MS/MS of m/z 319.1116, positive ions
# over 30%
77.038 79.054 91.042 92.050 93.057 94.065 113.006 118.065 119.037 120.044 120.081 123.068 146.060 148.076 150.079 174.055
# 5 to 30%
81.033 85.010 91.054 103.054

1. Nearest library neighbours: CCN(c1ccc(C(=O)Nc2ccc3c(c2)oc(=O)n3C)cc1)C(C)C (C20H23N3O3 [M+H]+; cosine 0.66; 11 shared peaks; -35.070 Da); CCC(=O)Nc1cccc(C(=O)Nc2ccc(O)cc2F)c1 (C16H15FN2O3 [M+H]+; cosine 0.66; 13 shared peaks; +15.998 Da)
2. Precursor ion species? [M+H]+
3. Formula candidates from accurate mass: C16H18N2O3S (+1.6 ppm), C11H18F4N2O2S (+5.7 ppm), C16H15FN2O4 (+8.6 ppm); 64 CHNOPSFCl formulas within 10 ppm
4. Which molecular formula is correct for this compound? C16H18N2O3S
5. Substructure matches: amide; thioether; benzene ring; furan
6. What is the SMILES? CNC(=O)c1cccc(NC(=O)C(C)Sc2ccoc2C)c1
7. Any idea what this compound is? N-methyl-3-{2-[(2-methylfuran-3-yl)sulfanyl]propanamido}benzamide
8. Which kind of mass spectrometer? Bruker timsTOF Pro 2
9. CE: 60 eV
10. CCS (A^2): 178.6
